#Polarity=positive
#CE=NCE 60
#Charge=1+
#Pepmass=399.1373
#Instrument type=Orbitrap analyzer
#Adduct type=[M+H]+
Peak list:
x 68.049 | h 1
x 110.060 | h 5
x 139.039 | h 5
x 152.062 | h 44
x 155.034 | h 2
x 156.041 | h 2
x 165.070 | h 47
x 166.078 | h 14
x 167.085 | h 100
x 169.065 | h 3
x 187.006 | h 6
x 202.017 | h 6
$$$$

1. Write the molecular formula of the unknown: C21H22N2O4S
2. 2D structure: CN(Cc1ccccc1-c1ccccc1)C(=O)c1c(C)oc(C)c1S(N)(=O)=O
